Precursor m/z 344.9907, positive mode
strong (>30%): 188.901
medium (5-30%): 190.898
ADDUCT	[M+H]+
FORMULA	C12H13BrN2O3S
FRAGMENTS	188.901 C5H2BrOS+
SMILES	CC(C)N1C(=O)CC(NC(=O)c2sccc2Br)C1=O
INSTRUMENT	Bruker timsTOF Pro 2
COLLISION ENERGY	40 eV
CCS	165.8
